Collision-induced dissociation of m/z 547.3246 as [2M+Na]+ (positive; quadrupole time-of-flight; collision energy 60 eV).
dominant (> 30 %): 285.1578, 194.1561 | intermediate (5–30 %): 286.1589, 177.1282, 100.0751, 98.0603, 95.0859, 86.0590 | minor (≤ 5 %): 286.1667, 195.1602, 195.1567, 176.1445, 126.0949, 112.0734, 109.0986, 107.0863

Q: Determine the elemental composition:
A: C15H22N2O2
Q: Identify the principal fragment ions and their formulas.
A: 285.1578 C15H22N2NaO2+, 177.1282 C12H17O+, 176.1445 C12H18N+, 107.0863 C8H11+, 100.0751 C5H10NO+, 98.0603 C5H8NO+, 95.0859 C7H11+, 86.0590 C4H8NO+
Q: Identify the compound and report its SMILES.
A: O=C(c1ccon1)N1CCCC2(CCCCCC2)C1
